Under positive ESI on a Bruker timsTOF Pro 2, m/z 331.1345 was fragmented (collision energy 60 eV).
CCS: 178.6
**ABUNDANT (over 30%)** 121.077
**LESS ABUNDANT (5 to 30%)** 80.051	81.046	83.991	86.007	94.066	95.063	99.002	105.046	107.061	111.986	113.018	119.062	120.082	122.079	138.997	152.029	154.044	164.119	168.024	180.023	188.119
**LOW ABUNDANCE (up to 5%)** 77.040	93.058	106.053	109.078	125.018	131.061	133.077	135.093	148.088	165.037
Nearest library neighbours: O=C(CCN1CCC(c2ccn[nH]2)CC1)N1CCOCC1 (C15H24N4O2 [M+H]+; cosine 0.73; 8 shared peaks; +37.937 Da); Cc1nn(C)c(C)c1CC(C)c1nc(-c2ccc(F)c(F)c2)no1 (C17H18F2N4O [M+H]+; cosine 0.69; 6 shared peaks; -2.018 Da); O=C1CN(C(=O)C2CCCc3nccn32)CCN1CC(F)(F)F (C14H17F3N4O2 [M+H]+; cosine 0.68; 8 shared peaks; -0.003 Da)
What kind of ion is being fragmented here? [M+H]+
Identify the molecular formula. C15H18N6OS
Fragmentation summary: 121.077 C7H9N2+; 94.066 C6H8N+; 81.046 C4H5N2+
Structure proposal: c1c(CN2CCC(c3ccn[nH]3)CC2)nc2sc(C)nn2c1=O
